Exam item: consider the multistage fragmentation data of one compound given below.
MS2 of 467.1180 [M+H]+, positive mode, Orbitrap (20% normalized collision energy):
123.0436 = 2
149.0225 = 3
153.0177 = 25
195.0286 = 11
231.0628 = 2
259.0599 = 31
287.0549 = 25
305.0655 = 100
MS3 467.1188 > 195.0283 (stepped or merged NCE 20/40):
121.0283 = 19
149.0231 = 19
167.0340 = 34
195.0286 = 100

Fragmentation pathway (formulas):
C21H23O12+ -(C12H16O7)-> C9H7O5+
FORMULA: C21H22O12
CLASS: Phenylpropanoids and polyketides > Flavonoids
NP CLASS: Shikimates and Phenylpropanoids; Flavonoids; Dihydroflavonols
NAME: Taxifolin 7-glucoside
SMILES: C1(CO)OC(Oc2cc(O)c3c(c2)OC(c2ccc(O)c(O)c2)C(O)C3=O)C(O)C(O)C1O
